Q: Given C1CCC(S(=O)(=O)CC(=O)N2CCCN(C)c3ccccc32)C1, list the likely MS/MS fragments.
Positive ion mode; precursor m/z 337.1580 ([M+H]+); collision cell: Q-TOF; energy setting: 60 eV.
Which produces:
m/z: 175.087 | I: 10 [C10H11N2O+]; m/z: 163.123 | I: 21 [C10H15N2+]; m/z: 162.116 | I: 13 [C10H14N2+]; m/z: 161.108 | I: 10 [C10H13N2+]
m/z: 148.100 | I: 100 [C9H12N2+]; m/z: 147.092 | I: 14 [C9H11N2+]; m/z: 146.086 | I: 10; m/z: 145.079 | I: 8
m/z: 144.082 | I: 13 [C10H10N+]; m/z: 135.092 | I: 63 [C8H11N2+]; m/z: 133.077 | I: 76 [C8H9N2+]; m/z: 132.081 | I: 8 [C9H10N+]
m/z: 130.066 | I: 35 [C9H8N+]; m/z: 120.068 | I: 40 [C7H8N2+]; m/z: 119.061 | I: 69 [C7H7N2+]; m/z: 106.066 | I: 7 [C7H8N+]
